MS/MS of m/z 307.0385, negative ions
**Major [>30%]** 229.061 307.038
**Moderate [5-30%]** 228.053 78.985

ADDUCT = [M-H]-
CANDIDATE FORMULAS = C16H17ClS2 (-0.8 ppm), C13H12N2O5S (-3.0 ppm), C11H6F2N6O3 (-3.8 ppm), C10H14Cl2F4N2 (-4.0 ppm), C19H10F2S (-4.4 ppm); 41 CHNOPSFCl formulas within 5 ppm
FORMULA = C13H12N2O5S
FRAGMENTS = 229.061 C12H9N2O3-, 228.053 C12H8N2O3-, 78.985 CH3O2S-
SMILES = CS(=O)(=O)Nc1ccc([N+](=O)[O-])cc1Oc1ccccc1
NAME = nimesulide
INSTRUMENT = Orbitrap ID-X
COLLISION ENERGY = NCE 20
